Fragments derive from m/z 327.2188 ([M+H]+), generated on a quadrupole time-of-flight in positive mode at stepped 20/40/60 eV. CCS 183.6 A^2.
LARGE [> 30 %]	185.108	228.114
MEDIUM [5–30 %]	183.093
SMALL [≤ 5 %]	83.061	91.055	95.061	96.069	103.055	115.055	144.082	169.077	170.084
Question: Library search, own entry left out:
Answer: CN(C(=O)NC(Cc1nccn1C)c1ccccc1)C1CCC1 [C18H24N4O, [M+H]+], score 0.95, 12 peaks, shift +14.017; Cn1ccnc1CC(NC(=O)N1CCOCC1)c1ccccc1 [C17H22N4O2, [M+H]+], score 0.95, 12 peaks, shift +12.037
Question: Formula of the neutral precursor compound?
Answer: C19H26N4O
Question: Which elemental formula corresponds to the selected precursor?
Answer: C19H27N4O+
Question: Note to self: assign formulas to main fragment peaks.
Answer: 228.114 C13H14N3O+, 185.108 C12H13N2+, 183.093 C12H11N2+
Question: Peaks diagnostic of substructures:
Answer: 91.055 = benzyl/tropylium
Question: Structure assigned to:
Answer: 3-(cyclobutylmethyl)-3-methyl-1-[2-(1-methyl-1H-imidazol-2-yl)-1-phenylethyl]urea
Question: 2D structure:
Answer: CN(CC1CCC1)C(=O)NC(Cc1nccn1C)c1ccccc1
